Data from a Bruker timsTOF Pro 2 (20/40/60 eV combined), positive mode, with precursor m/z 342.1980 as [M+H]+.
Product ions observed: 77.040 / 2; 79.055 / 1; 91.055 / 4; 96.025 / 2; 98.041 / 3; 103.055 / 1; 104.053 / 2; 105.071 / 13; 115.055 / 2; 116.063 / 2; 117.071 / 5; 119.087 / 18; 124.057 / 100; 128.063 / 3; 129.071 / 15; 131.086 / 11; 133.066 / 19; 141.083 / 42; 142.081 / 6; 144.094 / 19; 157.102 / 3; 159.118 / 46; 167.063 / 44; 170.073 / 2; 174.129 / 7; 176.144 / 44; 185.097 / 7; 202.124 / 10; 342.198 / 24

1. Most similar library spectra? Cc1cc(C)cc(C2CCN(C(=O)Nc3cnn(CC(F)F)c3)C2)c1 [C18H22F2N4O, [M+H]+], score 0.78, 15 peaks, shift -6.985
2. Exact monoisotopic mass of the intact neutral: 341.1903
3. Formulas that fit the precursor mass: C14H32ClN3O2S (+1.0 ppm), C20H24FN3O (+1.1 ppm), C10H28ClN9S (+8.9 ppm); 30 CHNOPSFCl formulas within 10 ppm
4. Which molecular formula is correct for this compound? C20H24FN3O
5. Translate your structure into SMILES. N1(C(=O)NC(C)c2ncccc2F)CCCC1c1c(C)cccc1C
